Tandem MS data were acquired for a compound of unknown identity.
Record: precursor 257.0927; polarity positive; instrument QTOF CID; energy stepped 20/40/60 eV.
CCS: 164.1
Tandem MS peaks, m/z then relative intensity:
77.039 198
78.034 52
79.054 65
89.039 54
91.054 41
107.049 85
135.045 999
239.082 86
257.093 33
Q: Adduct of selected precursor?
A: [M+H]+
Q: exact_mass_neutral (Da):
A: 256.0848
Q: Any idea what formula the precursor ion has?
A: C14H13N2O3+
Q: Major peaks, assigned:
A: 239.082 C14H11N2O2+, 135.045 C8H7O2+, 107.049 C7H7O+, 91.054 C7H7+, 89.039 C7H5+, 79.054 C6H7+, 78.034 C5H4N+, 77.039 C6H5+
Q: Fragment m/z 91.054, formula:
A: C7H7+
Q: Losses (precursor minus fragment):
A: H2O (water) to 239.082
Q: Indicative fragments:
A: 91.054 = benzyl/tropylium, 77.039 = phenyl
Q: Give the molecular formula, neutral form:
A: C14H12N2O3
Q: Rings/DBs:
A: 10
Q: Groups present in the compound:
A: carboxylic acid; amide; benzene ring; pyridine
Q: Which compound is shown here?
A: 3-{[(pyridin-2-yl)formamido]methyl}benzoic acid
Q: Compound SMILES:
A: O=C(O)c1cccc(CNC(=O)c2ccccn2)c1
